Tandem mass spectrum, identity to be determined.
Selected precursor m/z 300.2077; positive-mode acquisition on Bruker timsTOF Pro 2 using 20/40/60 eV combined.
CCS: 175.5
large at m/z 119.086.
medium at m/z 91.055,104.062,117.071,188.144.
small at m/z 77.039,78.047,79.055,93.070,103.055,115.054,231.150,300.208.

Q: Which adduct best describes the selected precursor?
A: [M+H]+
Q: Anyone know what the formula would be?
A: C18H25N3O
Q: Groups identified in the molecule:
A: tertiary amine, benzene ring
Q: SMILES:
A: c1cc(CN(Cc2nnc(C(C)C)o2)C2CC2)ccc1CC
